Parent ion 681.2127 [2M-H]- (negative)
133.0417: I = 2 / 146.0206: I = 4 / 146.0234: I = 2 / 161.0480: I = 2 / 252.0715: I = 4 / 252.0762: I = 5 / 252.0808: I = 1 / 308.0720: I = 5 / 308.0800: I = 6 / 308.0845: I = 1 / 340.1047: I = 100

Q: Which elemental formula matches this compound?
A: C14H14F3N5O2
Q: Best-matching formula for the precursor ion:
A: C28H27F6N10O4-
Q: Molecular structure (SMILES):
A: COC1CN(C(=O)c2ccncc2C(F)(F)F)CC1c1c[nH]nn1
Q: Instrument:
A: Bruker timsTOF Pro 2
Q: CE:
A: stepped 20/40/60 eV
Q: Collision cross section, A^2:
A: 241.8
